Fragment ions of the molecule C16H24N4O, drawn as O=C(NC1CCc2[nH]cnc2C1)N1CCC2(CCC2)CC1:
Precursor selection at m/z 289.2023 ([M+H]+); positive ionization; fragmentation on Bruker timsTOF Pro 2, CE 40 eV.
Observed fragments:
strong (>30%): 164.082 [C8H10N3O+] 126.128 [C8H16N+] 121.077 [C7H9N2+]
medium (5-30%): 95.062 [C5H7N2+] 94.066 [C6H8N+]
weak (<5%): 169.135 [C9H17N2O+] 152.108 [C9H14NO+] 109.102 [C8H13+] 104.050 [C7H6N+] 84.081 [C5H10N+]
Ion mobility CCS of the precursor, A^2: 178.9
